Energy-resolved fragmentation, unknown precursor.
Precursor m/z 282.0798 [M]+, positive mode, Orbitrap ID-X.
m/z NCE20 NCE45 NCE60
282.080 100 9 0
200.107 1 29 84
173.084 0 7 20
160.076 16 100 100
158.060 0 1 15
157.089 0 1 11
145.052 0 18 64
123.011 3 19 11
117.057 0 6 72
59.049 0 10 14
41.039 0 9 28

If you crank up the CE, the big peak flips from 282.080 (C13H16NO4S+) to 160.076 (C10H10NO+).
Q: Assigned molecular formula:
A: C13H16NO4S+
Q: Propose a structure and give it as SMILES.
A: COc1ccc2c(ccc[n+]2CCCS(=O)(=O)O)c1
